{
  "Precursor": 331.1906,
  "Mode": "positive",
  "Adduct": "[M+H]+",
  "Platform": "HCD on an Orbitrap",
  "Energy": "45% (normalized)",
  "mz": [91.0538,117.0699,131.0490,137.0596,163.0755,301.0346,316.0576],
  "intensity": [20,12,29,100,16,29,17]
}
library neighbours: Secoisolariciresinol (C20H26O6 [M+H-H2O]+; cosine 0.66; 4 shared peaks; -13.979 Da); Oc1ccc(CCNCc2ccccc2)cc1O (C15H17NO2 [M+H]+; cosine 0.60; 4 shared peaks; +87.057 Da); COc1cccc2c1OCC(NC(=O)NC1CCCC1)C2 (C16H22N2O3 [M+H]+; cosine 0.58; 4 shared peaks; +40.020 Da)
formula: C20H26O4
fragments: 163.0755 C10H11O2+; 137.0596 C8H9O2+; 131.0490 C9H7O+; 117.0699 C9H9+; 91.0538 C7H7+
diagnostic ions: 91.0538 = benzyl/tropylium
np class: Shikimates and Phenylpropanoids; Diarylheptanoids; Linear diarylheptanoids
name: 1-(4-hydroxy-3-methoxyphenyl)-7-phenylheptane-3,5-diol
smiles: COc1cc(CCC(O)CC(O)CCc2ccccc2)ccc1O
main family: Zingiberaceae
